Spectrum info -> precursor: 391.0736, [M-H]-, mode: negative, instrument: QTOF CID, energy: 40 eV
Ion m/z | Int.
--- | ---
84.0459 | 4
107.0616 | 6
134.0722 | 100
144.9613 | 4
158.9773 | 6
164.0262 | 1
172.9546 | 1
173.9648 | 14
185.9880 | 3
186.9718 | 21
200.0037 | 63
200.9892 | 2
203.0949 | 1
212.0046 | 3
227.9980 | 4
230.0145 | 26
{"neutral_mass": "392.0807", "precursor_ion": "C18H17Cl2N4O2-", "fragments": "230.0145 C10H10Cl2NO-; 200.0037 C9H8Cl2N-; 186.9718 C8H5Cl2O-; 134.0722 C7H8N3-; 107.0616 C6H7N2-", "formula": "C18H18Cl2N4O2", "rdbe": "11", "groups": "urea, benzene ring, morpholine, pyrimidine, aryl chloride", "smiles": "O=C(Nc1cnc(C2CC2)nc1)N1CCOC(c2ccc(Cl)c(Cl)c2)C1", "name": "N-(2-cyclopropylpyrimidin-5-yl)-2-(3,4-dichlorophenyl)morpholine-4-carboxamide"}
